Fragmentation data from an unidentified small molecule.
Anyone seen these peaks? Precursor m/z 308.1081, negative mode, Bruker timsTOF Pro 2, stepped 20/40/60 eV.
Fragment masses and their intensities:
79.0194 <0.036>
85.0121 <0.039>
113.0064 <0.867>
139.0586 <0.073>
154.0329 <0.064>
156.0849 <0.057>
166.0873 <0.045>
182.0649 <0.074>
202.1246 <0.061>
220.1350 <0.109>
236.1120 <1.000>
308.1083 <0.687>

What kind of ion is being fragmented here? [M-H]-. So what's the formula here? C14H19N3O3S. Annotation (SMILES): CCc1nnsc1C(=O)N1C(C(=O)O)CC2CCCCC21.
